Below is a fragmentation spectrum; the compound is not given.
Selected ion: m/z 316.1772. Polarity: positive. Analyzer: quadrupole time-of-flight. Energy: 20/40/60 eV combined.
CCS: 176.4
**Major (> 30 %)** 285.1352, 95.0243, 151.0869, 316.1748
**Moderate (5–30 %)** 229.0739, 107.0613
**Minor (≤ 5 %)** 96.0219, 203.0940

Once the [M+H]+ adduct is accounted for, M = 316.1772 - 1.0073 = 315.1699 Da.
Of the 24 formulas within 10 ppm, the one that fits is C16H21N5O2 (+1.3 ppm, RDBE 9).
Subformula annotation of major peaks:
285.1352 C15H17N4O2+, loss of methylamine (CH5N)
229.0739 C11H9N4O2+, loss of C5H13N
203.0940 C10H11N4O+, loss of C6H11NO
151.0869 C8H11N2O+, loss of C8H11N3O
107.0613 C6H7N2+, loss of C10H15N3O2
95.0243 C4H3N2O+, loss of C12H19N3O
Fragment-to-structure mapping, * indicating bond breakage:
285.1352 *C(=O)Nc1ccc(NC(=O)c2cnn(CC(C)C)c2)cc1
229.0739 *C(=O)Nc1ccc(NC(=O)c2cnn(*)c2)cc1
203.0940 *Nc1ccc(NC(=O)c2cnn(*)c2)cc1
151.0869 *C(=O)c1cnn(CC(C)C)c1
Output: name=N-{4-[(methylcarbamoyl)amino]phenyl}-1-(2-methylpropyl)-1H-pyrazole-4-carboxamide; formula=C16H21N5O2; smiles=CNC(=O)Nc1ccc(NC(=O)c2cnn(CC(C)C)c2)cc1
